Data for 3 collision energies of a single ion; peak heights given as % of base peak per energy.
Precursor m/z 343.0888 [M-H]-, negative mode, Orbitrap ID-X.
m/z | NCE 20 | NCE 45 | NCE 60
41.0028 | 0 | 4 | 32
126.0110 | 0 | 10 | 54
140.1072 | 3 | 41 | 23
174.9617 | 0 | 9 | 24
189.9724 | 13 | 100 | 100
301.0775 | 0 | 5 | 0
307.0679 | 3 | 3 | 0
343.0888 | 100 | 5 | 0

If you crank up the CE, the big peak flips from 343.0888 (C15H20ClN2O3S-) to 189.9724 (C6H5ClNO2S-).
Fragments: 189.9724 C6H5ClNO2S-, 140.1072 C8H14NO-, 41.0028 C2HO-
Formula: C15H21ClN2O3S
Smiles: CC1CCN(C(=O)CCNS(=O)(=O)c2ccc(Cl)cc2)CC1
